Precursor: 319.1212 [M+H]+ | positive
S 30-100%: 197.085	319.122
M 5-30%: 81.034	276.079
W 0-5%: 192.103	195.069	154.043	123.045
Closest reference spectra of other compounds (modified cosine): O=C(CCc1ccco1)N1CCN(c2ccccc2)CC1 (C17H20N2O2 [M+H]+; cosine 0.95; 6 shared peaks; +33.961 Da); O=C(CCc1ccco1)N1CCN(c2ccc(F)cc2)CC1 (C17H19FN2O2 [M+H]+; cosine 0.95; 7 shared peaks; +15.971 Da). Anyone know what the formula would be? C17H19ClN2O2. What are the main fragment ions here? 276.079 C15H15ClNO2+; 197.085 C10H14ClN2+; 81.034 C5H5O+. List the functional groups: amide; aniline nitrogen; benzene ring; piperazine; furan; aryl chloride. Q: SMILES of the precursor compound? O=C(CCc1ccco1)N1CCN(c2ccc(Cl)cc2)CC1. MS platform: Bruker timsTOF Pro 2. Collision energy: 20 eV. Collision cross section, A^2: 172.5.
